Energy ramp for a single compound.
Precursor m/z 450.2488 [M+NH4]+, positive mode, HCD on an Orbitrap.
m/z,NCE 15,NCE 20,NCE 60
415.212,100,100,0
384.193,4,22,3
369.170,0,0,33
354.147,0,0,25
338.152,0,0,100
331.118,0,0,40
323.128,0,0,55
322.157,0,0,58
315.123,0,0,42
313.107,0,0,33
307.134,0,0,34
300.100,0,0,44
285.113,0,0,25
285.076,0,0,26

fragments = 415.212 C24H31O6+; 384.193 C23H28O5+; 369.170 C22H25O5+; 331.118 C18H19O6+; 323.128 C20H19O4+; 315.123 C18H19O5+; 313.107 C18H17O5+; 300.100 C17H16O5+
formula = C24H32O7
class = Tannins / Hydrolyzable tannins
np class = Shikimates and Phenylpropanoids > Lignans > Dibenzocyclooctadienes lignans
smiles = O(C)c1c(OC)cc2c(c1OC)-c1c(cc(OC)c(OC)c1OC)CC(C)(O)C(C)C2
name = Schisandrin
main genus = Schisandra
